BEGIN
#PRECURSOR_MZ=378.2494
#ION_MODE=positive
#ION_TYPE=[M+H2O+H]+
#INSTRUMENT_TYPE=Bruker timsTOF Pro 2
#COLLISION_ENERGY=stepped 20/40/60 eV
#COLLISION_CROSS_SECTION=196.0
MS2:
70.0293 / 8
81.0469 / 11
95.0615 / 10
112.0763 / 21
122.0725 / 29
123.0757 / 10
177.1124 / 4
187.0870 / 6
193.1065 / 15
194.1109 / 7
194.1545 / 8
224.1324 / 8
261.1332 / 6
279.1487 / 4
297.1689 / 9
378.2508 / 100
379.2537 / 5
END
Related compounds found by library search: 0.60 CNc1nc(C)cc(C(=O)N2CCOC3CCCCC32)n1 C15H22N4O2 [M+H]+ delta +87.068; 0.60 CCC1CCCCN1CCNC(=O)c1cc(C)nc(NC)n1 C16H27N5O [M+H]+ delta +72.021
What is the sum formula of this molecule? C19H29N5O2
What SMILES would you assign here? CNc1nc(C)cc(C(=O)N2CCOC3(CN(CC4CCCC4)C3)C2)n1
